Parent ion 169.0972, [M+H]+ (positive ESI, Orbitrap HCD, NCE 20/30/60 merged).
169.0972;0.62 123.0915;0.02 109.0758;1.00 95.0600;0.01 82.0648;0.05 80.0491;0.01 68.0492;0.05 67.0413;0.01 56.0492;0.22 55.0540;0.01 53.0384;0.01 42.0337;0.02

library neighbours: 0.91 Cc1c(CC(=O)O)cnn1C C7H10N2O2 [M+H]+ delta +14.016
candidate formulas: C8H12N2O2 (+0.3 ppm)
formula: C8H12N2O2
rdbe: 4
groups: carboxylic acid; pyrazole
smiles: Cc1c(CCC(=O)O)cnn1C
